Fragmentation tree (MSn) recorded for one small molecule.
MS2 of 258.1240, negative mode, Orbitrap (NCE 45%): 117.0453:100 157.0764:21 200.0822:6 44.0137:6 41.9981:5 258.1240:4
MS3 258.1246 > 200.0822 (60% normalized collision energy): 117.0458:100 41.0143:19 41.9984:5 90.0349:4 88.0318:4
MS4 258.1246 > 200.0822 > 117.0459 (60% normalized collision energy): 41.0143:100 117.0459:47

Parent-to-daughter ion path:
C14H16N3O2- -(C3H6O)-> C11H10N3O- -(C4H5NO)-> C7H5N2-
Q: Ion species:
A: [M-H]-
Q: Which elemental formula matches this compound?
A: C14H17N3O2
Q: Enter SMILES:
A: CC1CN(C(=O)c2n[nH]c3ccccc23)CCCO1
